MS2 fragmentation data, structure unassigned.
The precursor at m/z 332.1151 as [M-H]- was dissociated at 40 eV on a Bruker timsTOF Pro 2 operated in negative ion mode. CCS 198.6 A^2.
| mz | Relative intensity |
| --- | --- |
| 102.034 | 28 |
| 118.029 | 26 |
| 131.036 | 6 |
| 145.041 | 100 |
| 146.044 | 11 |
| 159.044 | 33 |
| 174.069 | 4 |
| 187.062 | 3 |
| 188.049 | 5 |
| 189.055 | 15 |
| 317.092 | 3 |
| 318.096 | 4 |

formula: C18H15N5O2
groups: amide; methoxy; nitrile; benzene ring
smiles: c1cc(-c2nc(CNC(=O)c3ccc(C#N)cc3)n[nH]2)ccc1OC
